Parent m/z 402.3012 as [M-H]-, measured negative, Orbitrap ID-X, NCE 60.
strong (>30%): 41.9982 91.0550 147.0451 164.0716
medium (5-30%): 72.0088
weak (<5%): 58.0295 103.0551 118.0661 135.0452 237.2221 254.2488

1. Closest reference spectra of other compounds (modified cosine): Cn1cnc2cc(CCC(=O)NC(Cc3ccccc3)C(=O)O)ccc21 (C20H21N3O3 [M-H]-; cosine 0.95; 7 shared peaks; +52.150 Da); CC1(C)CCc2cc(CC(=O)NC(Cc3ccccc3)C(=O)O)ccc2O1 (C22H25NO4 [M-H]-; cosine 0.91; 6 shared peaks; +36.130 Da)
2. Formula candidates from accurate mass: C25H41NO3 (-0.4 ppm), C19H42N5O2P (+2.1 ppm), C18H38FN7O2 (+3.4 ppm); 7 CHNOPSFCl formulas within 5 ppm
3. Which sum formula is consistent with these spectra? C25H41NO3
4. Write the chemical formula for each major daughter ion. 164.0716 C9H10NO2-; 147.0451 C9H7O2-; 91.0550 C7H7-; 72.0088 C2H2NO2-; 41.9982 CNO-
5. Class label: Organic acids and derivatives > Carboxylic acids and derivatives > Amino acids, peptides, and analogues
6. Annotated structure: CC(C)CCCCCCCCCCCCC(=O)NC(Cc1ccccc1)C(=O)O
